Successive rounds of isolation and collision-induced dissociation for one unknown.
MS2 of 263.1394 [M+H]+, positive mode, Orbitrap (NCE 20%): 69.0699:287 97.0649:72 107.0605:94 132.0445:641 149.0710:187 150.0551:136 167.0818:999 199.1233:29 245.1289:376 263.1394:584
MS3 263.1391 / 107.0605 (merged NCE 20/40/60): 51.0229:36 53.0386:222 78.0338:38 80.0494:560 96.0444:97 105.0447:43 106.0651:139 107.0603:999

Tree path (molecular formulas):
C14H19N2O3+, minus C8H12O3 gives C6H7N2+
Formula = C14H18N2O3
Smiles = O=C(O)CC(NC(=O)C1CCCC1)c1ccccn1
